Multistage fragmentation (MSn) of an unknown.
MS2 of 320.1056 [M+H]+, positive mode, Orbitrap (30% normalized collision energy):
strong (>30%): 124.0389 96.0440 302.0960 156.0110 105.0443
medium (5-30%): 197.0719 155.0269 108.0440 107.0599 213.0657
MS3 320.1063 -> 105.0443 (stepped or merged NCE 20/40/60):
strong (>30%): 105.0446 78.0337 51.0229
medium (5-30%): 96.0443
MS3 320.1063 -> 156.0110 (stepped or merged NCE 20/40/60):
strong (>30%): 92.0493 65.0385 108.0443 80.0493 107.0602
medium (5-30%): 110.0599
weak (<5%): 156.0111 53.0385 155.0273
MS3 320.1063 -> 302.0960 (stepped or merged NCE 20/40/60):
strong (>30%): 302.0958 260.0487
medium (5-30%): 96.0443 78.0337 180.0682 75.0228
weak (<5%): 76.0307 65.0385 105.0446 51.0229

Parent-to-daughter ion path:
C15H18N3O3S+ -(C9H13NO3S)-> C6H5N2+
C15H18N3O3S+ -(C9H12N2O)-> C6H6NO2S+
C15H18N3O3S+ -(H2O)-> C15H16N3O2S+
Formula: C15H17N3O3S
Smiles: CC(C)NS(=O)(=O)c1ccc(NC(=O)c2ccccn2)cc1
